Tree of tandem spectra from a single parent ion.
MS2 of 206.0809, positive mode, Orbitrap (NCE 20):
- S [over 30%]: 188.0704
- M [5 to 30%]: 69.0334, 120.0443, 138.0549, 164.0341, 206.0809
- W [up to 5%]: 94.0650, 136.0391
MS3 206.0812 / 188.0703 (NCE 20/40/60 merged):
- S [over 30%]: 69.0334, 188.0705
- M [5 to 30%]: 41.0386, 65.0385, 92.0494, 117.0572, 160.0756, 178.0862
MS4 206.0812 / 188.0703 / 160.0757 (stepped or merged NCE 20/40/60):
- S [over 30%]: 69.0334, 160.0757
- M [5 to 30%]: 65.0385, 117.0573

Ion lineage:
C11H12NO3+, minus H2O gives C11H10NO2+, minus CO gives C10H10NO+
Question: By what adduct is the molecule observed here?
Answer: [M+H]+
Question: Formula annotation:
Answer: C11H11NO3
Question: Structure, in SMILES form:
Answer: O=C(O)c1cccc(NC(=O)C2CC2)c1
